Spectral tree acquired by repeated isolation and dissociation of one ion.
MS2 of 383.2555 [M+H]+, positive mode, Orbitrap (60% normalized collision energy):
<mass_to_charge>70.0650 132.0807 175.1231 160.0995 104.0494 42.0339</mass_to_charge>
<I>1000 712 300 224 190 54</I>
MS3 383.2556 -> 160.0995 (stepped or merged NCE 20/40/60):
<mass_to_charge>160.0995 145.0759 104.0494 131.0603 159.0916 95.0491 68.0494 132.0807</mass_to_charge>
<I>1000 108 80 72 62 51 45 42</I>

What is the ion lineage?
C21H31N6O+ -(C11H19N4O)-> C10H12N2+
Molecular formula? C21H30N6O. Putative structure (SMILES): Cn1nccc1C1CN(C(=O)CCN2CCN(c3ccccc3)CC2)CC1N.
